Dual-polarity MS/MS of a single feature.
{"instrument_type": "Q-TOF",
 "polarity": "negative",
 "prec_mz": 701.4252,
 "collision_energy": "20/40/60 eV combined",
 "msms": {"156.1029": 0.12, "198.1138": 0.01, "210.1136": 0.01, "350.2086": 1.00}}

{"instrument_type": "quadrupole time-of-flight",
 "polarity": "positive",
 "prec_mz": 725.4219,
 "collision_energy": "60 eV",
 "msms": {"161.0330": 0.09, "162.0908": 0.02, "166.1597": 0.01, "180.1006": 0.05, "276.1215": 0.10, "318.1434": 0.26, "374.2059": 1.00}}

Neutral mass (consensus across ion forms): 351.2162 from 701.4252 as [2M-H]-, 351.2163 from 725.4219 as [2M+Na]+
Formula: C18H29N3O4
Fragments: from the [2M-H]- precursor, 350.2086 C18H28N3O4-; 156.1029 C8H14NO2-
Smiles: CC(C)(C)c1noc(CCCC(=O)N2CCCC(CCC(=O)O)C2)n1
